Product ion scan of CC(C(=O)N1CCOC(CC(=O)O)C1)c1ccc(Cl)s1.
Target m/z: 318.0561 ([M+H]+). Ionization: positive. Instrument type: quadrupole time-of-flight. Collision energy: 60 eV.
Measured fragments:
Small peaks, 0-5% | 112.0077, 82.0644 [C5H8N+], 77.0389, 88.0377 [C3H6NO2+], 84.0036 [C4H4S+], 66.0462 [C5H6+], 85.0285 [C4H5O2+]
Mid-size peaks, 5-30% | 86.0600 [C4H8NO+], 101.0156, 65.0389 [C5H5+]
Big peaks, 30-100% | 110.0186 [C6H6S+], 109.0108 [C6H5S+], 144.9876 [C6H6ClS+]
